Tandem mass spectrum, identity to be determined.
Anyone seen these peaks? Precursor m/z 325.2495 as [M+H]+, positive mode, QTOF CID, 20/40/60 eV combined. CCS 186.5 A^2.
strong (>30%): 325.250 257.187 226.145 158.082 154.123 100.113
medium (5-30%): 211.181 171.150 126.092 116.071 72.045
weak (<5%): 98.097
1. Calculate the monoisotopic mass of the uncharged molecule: 324.2413
2. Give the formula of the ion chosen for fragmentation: C18H33N2O3+
3. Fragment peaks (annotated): 257.187 C13H25N2O3+; 154.123 C9H16NO+; 100.113 C6H14N+
4. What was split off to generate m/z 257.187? C5H8
5. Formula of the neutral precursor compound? C18H32N2O3
6. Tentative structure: CCC(OC1CCCC1)C(=O)NCCC(=O)N1CCCCCC1
